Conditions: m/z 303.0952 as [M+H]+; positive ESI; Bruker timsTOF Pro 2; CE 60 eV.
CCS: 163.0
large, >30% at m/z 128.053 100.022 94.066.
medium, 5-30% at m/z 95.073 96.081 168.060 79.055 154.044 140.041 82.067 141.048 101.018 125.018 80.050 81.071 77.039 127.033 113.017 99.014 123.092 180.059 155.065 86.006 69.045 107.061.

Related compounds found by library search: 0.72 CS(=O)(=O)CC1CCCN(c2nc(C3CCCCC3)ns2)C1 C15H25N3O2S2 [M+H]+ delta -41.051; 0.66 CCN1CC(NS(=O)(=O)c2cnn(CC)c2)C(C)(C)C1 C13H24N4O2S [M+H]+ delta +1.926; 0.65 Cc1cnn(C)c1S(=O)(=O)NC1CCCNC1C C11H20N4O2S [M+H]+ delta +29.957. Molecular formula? C11H18N4O2S2. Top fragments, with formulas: 100.022 C4H6NS+; 95.073 C6H9N+; 94.066 C6H8N+. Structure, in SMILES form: C(C1CCCN(c2nc(C3CC3)ns2)C1)S(N)(=O)=O.
